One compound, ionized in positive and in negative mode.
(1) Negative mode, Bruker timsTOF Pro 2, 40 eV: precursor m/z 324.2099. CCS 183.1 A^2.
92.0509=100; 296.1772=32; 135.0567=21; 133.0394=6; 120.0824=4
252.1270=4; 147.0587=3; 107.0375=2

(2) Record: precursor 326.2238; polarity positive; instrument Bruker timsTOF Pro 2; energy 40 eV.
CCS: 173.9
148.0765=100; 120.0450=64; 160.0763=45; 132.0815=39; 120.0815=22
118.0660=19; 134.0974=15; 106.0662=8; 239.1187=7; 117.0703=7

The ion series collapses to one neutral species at 325.2172 from 324.2099 as [M-H]-; 325.2165 from 326.2238 as [M+H]+.
Formula: C20H27N3O
Fragments: from the [M-H]- precursor, 296.1772 C18H22N3O-; 135.0567 C7H7N2O-; 133.0394 C7H5N2O-; 120.0824 C8H10N-; 92.0509 C6H6N-
Smiles: CN(C)Cc1cccc(CCNC(=O)c2cc[nH]c2C2CCC2)c1
